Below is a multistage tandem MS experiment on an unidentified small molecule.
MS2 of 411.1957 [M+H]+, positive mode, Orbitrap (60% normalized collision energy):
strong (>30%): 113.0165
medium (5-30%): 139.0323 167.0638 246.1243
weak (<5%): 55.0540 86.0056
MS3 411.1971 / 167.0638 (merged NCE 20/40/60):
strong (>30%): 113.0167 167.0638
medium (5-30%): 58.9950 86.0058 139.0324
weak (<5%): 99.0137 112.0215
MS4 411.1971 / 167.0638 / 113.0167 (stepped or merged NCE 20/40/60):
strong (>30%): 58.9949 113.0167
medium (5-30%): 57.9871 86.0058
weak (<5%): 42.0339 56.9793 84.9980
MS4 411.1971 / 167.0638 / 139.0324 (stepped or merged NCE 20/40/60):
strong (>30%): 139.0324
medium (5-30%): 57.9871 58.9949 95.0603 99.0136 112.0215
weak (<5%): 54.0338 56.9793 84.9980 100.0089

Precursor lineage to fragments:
C21H27N6OS+, minus C13H16N4O gives C8H11N2S+, minus C4H6 gives C4H5N2S+
C21H27N6OS+, minus C13H16N4O gives C8H11N2S+, minus C2H4 gives C6H7N2S+
- Assigned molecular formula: C21H26N6OS
- Molecular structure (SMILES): Cc1nc(C(=O)NC2CCN(c3nccs3)CC2)nn1-c1ccccc1C(C)C
